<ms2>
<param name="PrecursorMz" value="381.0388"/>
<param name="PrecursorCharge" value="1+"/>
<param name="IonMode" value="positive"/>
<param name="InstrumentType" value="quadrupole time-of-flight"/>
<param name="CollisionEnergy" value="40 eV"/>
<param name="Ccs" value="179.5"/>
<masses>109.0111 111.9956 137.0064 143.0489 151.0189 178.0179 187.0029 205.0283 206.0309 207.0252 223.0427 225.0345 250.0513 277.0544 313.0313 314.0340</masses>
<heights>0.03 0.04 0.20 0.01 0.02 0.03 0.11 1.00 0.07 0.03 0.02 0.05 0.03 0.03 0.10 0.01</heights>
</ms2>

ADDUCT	[M+H]+
NEUTRAL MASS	380.0310
FORMULA	C16H11ClF2N4OS
SMILES	O=C(Nc1ccn(-c2ncccc2Cl)n1)c1ccccc1SC(F)F
